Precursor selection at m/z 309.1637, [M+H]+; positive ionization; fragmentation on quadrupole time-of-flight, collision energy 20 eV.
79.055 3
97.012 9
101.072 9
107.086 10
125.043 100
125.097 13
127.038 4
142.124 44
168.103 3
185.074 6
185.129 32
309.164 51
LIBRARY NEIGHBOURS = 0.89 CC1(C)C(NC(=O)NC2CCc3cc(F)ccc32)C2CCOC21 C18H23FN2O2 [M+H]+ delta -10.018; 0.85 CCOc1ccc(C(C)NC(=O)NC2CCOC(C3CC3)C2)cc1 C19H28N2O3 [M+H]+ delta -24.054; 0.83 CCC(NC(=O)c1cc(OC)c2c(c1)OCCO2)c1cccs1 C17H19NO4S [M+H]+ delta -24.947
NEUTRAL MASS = 308.1558
FORMULA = C16H24N2O2S
FRAGMENTS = 185.129 C9H17N2O2+, 142.124 C8H16NO+, 125.097 C8H13O+, 125.043 C7H9S+, 107.086 C8H11+
GROUPS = urea; thiophene
NAME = 3-(octahydro-1-benzofuran-4-yl)-1-[1-(thiophen-2-yl)propyl]urea
SMILES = CCC(NC(=O)NC1CCCC2OCCC12)c1cccs1
